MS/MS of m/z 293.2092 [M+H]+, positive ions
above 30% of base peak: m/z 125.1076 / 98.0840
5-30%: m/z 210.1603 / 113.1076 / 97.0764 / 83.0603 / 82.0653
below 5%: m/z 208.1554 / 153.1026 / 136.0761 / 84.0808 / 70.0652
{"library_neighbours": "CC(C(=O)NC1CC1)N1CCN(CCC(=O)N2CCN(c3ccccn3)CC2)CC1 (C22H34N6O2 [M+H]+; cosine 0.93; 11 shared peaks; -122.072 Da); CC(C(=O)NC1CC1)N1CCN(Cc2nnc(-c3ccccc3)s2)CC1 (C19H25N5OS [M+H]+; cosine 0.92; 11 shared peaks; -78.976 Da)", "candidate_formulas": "C14H24N6O (+2.6 ppm), C12H29N4O2P (-3.0 ppm), C13H29ClN4O (-3.6 ppm), C11H28N6OS (-8.9 ppm), C16H33ClS (+9.5 ppm); 12 CHNOPSFCl formulas within 10 ppm", "formula": "C14H24N6O", "fragments": "210.1603 C11H20N3O+, 125.1076 C7H13N2+, 98.0840 C5H10N2+", "rdbe": "6", "groups": "amide; tertiary amine; piperazine", "smiles": "CC(C(=O)NC1CC1)N1CCN(Cc2ncnn2C)CC1", "instrument": "Bruker timsTOF Pro 2", "collision_energy": "40 eV", "ccs": "169.5"}
